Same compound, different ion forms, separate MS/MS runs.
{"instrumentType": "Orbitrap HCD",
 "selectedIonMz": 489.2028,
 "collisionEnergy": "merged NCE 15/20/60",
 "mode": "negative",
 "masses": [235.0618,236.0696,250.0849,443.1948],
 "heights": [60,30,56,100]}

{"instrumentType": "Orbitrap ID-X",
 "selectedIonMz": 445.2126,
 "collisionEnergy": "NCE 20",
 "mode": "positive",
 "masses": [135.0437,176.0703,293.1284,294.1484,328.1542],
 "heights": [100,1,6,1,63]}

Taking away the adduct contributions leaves 444.2046 from 489.2028 as [M+HCOO]-, 444.2053 from 445.2126 as [M+H]+.
Chemical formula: C27H28N2O4
Fragment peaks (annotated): from the [M+H]+ precursor, 328.1542 C19H22NO4+; 293.1284 C18H17N2O2+; 135.0437 C8H7O2+
Annotation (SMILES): CCOc1ccc(C(CNC(=O)c2ccccc2OC)c2c[nH]c3ccccc23)cc1OC
